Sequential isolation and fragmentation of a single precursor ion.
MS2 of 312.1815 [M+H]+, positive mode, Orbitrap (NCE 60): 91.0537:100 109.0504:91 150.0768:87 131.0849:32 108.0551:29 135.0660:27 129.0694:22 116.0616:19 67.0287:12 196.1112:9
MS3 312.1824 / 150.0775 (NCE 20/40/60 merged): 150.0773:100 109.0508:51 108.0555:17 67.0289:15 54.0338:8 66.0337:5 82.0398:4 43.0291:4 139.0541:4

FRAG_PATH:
C17H22N5O+, minus C11H14O gives C6H8N5+
Deduce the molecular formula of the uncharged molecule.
C17H21N5O
Tentative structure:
CCC(CNc1cc(C)nc2ncnn12)(OC)c1ccccc1
